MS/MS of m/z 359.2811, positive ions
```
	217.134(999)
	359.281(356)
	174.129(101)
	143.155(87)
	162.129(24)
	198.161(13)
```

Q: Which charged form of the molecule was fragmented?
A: [M+H]+
Q: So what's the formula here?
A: C21H34N4O
Q: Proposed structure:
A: C1CCCCN1c1ccccc1CNC(=O)N1CCC(CN(C)CC)C1
Q: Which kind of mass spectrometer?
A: Bruker timsTOF Pro 2
Q: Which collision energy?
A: 20 eV
Q: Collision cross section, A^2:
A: 193.4
